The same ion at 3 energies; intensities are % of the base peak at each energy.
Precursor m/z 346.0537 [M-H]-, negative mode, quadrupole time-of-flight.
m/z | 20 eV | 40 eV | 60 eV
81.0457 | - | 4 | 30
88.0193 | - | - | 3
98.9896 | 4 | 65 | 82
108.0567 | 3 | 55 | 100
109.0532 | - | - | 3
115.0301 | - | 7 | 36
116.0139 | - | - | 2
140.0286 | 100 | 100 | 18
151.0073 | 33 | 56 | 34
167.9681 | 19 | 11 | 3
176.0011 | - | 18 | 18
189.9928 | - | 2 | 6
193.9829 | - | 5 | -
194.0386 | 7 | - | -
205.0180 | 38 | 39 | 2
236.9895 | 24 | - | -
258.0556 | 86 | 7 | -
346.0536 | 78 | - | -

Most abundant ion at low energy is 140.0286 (C5H6N3S-); at high energy it is 108.0567 (C5H6N3-).
Q: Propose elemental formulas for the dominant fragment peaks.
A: 236.9895 C10H6ClN2OS-, 205.0180 C10H6ClN2O-, 151.0073 C7H4ClN2-, 140.0286 C5H6N3S-, 115.0301 C7H3N2-, 108.0567 C5H6N3-
Q: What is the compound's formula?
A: C15H14ClN5OS
Q: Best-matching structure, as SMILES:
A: C=CCn1cnnc1SC(C)C(=O)Nc1ccc(C#N)c(Cl)c1
